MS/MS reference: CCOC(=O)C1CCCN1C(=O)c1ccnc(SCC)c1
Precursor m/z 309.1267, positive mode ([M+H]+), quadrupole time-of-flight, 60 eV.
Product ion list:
70.0651|17.5;78.0341|18.7;82.9952|38.8;98.0603|14.5;106.0291|11.2;110.0063|100.0;111.0138|42.3;111.0268|9.9;112.0217|24.7;138.0015|34.9;
139.0455|25.2;140.0166|15.0;153.0487|17.7;175.0873|10.8;179.0642|9.9;209.0754|11.1
CCS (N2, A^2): 174.0
